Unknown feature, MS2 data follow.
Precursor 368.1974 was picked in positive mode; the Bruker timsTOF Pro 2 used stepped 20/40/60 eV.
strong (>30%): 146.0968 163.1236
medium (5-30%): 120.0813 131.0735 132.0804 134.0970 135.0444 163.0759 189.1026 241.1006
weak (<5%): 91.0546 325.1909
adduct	[M+H]+
neutral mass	367.1896
fragments	189.1026 C11H13N2O+, 163.1236 C10H15N2+, 163.0759 C10H11O2+, 146.0968 C10H12N+, 135.0444 C8H7O2+, 134.0970 C9H12N+, 131.0735 C9H9N+, 120.0813 C8H10N+
diagnostic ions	91.0546 = benzyl/tropylium
formula	C21H25N3O3
rdbe	11
smiles	CN1CCN(C(=O)NCc2cccc3c2OCCCO3)Cc2ccccc21
